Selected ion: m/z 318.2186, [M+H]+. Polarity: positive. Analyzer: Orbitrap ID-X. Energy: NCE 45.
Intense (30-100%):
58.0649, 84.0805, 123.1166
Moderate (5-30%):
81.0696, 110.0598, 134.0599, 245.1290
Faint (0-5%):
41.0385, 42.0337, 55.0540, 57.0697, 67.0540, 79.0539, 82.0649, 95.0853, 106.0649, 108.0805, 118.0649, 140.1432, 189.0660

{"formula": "C18H27N3O2", "smiles": "c1cc(C)ccc1NC(=O)C(=O)NC1CC(C)(C)NC(C)(C)C1"}
